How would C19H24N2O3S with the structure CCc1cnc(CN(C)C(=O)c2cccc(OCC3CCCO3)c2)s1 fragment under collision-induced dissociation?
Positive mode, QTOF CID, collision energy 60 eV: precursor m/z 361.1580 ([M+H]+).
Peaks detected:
205.087 6
126.038 12
121.029 100
99.027 18
93.034 73
85.065 5
